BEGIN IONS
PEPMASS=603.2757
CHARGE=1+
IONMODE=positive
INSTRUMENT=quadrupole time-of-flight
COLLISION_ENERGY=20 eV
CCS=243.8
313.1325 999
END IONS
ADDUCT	[2M+Na]+
FORMULA	C16H19FN2O2
